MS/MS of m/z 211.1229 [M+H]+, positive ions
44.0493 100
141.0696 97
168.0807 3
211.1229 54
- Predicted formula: C14H14N2
- Functional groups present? benzene ring
- Record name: naphazoline
- Output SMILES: c1ccc2c(CC3=NCCN3)cccc2c1
- Instrument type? Orbitrap ID-X
- Which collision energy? NCE 45%
